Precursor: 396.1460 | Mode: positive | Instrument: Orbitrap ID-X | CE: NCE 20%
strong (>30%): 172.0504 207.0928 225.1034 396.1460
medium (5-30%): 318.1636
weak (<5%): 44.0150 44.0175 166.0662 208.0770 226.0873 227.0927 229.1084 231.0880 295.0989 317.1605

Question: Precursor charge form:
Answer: [M+H]+
Question: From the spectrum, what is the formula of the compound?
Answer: C20H18FN5O3
Question: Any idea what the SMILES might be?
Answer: c1cc(C2=NOC(CNC(=O)c3cn[nH]c3-c3ccncc3)C2)cc(F)c1OC
